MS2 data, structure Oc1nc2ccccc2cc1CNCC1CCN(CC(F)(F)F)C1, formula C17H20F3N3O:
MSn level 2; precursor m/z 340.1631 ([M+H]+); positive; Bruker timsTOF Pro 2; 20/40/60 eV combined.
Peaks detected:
103.055:7 115.055:4 128.050:4 130.066:49 158.061:100 340.164:44
CCS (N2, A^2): 173.4
